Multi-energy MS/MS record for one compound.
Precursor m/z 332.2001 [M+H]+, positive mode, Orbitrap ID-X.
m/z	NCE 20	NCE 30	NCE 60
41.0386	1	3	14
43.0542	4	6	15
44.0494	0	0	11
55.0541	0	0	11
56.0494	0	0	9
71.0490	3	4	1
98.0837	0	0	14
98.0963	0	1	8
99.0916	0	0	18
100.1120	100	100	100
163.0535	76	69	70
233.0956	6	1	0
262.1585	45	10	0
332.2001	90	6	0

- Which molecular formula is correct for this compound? C15H29N3O3S
- Assigned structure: CC(C)C(=O)N1CCCN(S(=O)(=O)N2CCCCC2C)CC1
